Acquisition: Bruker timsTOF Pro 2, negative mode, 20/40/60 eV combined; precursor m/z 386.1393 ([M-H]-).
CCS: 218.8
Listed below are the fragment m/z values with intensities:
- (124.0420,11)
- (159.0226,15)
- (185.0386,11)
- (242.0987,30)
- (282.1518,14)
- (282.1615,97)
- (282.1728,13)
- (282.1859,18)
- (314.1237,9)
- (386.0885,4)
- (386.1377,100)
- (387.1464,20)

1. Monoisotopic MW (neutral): 387.1464
2. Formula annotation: C16H25N3O6S
3. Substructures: ester; sulfonamide; carbamate; piperidine
4. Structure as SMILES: CCOC(=O)c1cc(S(=O)(=O)NC2CCN(C(=O)OCC)CC2)cn1C
5. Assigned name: ethyl 4-[5-(ethoxycarbonyl)-1-methyl-1H-pyrrole-3-sulfonamido]piperidine-1-carboxylate
